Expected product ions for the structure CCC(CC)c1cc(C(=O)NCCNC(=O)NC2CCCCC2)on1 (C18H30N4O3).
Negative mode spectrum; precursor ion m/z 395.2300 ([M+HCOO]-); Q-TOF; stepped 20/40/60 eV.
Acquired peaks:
85.0415, 14 | 210.1251, 20 | 224.1406, 66 | 250.1221, 2 | 349.2253, 100
Ion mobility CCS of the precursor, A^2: 204.6
